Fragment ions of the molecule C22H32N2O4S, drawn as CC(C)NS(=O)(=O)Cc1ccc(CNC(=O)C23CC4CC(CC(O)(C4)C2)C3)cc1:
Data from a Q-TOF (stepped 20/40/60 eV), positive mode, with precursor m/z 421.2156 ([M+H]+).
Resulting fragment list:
403.2063 : 100%; 298.1812 : 68%; 151.1124 : 60%; 282.1857 : 39%; 280.1707 : 32%; 105.0703 : 24%;
104.0627 : 18%; 339.2440 : 14%; 93.0705 : 14%; 91.0549 : 11%; 133.1017 : 11%; 161.0966 : 9%;
226.0900 : 7%; 107.0860 : 6%; 95.0497 : 6%; 135.1173 : 6%; 103.0549 : 5%; 120.0818 : 4%;
167.0170 : 3%; 148.1128 : 3%
